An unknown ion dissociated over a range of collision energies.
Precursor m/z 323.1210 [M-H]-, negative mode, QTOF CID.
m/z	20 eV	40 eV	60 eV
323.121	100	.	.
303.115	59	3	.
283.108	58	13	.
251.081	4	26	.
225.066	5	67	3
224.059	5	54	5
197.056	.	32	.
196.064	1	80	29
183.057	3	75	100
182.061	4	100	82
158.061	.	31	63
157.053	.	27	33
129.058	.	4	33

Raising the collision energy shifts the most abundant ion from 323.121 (C16H17F2N2O3-) to 183.057 (C11H7N2O-).
What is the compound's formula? C16H18F2N2O3
Canonical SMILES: COCCN(CC(F)F)C(=O)c1cnc2c(C)cccc2c1O
